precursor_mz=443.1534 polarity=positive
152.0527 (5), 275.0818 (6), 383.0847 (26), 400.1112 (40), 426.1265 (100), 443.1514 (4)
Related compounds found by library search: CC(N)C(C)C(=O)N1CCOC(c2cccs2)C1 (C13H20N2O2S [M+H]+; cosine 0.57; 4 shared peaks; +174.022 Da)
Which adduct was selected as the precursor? [M+H]+
Monoisotopic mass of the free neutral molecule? 442.1463
Which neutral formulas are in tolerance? C25H22N4O2S (-0.5 ppm), C14H27FN6O5S2 (-1.6 ppm), C20H25F2N2O5P (-1.8 ppm), C19H24ClF5N2O2 (+3.3 ppm); 128 CHNOPSFCl formulas within 5 ppm
What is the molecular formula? C25H22N4O2S
Formula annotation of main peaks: 426.1265 C25H20N3O2S+, 400.1112 C23H18N3O2S+, 383.0847 C23H15N2O2S+
Identify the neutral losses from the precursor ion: H3N (ammonia) to 426.1265
Best-matching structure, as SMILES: CN1CCc2c(sc(NC(=O)c3cc(-c4ccccc4)nc4ccccc34)c2C(N)=O)C1
MS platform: Orbitrap ID-X
Energy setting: NCE 30
